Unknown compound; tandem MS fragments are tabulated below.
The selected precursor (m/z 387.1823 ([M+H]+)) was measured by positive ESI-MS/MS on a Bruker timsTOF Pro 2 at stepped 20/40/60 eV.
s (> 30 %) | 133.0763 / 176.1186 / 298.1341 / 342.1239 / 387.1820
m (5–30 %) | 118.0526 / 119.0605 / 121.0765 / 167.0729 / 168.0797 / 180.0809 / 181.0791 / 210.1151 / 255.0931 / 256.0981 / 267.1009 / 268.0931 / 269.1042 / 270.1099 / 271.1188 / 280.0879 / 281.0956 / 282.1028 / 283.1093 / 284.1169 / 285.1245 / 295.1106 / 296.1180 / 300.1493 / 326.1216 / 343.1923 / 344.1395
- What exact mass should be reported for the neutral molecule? 386.1743
- Which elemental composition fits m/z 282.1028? C19H12N3+
- Which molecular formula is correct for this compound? C23H22N4O2
- Which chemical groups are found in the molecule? carboxylic acid, tertiary amine, nitrile, benzene ring, pyridine
- Can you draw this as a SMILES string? CCN1CC(=Cc2cc(C#N)n(C)c2C)c2nc3ccccc3c(C(=O)O)c2C1
